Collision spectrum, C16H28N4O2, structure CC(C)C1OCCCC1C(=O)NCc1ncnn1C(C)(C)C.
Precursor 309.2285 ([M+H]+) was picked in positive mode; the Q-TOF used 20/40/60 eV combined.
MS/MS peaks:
82.0409:10 99.0673:31 109.1021:11 127.1125:8 155.1074:9 235.1563:21 253.1666:100 309.2295:7
